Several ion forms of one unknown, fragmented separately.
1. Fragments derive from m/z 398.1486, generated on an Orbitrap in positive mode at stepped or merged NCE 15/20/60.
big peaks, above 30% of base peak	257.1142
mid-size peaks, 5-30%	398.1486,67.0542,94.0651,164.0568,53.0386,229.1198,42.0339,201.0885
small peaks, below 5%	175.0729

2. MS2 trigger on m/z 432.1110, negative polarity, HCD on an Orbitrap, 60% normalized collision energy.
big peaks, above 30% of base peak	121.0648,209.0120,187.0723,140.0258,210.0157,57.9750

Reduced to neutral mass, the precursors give 397.1413 from 398.1486 as [M+H]+, 397.1416 from 432.1110 as [M+Cl]-.
formula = C19H20ClN7O
fragments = from the [M+H]+ precursor, 257.1142 C12H13N6O+; 229.1198 C11H13N6+; 94.0651 C6H8N+; 67.0542 C5H7+; 53.0386 C4H5+
smiles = Cc1ccc(NC(=O)C2CCCN(c3ccc(-n4cncn4)nn3)C2)c(Cl)c1
